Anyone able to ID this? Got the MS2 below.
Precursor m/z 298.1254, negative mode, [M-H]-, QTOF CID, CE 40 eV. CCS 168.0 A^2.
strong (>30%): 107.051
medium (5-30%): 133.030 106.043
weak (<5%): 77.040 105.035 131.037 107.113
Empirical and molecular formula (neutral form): C18H18FNO2. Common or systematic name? N-{[1-(4-fluorophenyl)cyclopropyl]methyl}-2-(2-hydroxyphenyl)acetamide. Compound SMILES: c1ccc(CC(=O)NCC2(c3ccc(F)cc3)CC2)c(O)c1.
